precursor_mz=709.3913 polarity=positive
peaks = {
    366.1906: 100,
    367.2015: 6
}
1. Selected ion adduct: [2M+Na]+
2. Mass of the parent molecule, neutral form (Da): 343.2008
3. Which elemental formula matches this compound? C18H25N5O2
4. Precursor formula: C36H50N10NaO4+
5. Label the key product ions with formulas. 366.1906 C18H25N5NaO2+
6. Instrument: Bruker timsTOF Pro 2
7. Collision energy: 20 eV
8. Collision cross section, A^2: 276.0
